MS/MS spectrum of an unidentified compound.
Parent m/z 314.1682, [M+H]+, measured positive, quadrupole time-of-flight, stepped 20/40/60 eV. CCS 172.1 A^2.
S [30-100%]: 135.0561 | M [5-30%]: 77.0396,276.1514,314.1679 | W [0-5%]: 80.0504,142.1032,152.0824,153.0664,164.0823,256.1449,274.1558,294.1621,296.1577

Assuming [M+H]+, subtracting the adduct gives 314.1682 - 1.0073 = 313.1609 Da for the neutral.
Of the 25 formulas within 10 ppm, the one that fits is C15H21F2N3O2 (+2.4 ppm, RDBE 6).
Peak-by-peak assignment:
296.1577 C15H20F2N3O+, loss of water (H2O)
256.1449 C15H18N3O+, loss of F2H4O
152.0824 C7H10N3O+, loss of C8H12F2O
Bond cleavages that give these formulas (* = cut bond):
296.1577 *C1(C(F)(F)CNC(=O)c2n[nH]c3c2CCC3)CCCCC1
152.0824 *NC(=O)c1n[nH]c2c1CCC2
Taken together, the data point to C1CCCC(O)(C(F)(F)CNC(=O)c2n[nH]c3c2CCC3)C1 (C15H21F2N3O2).
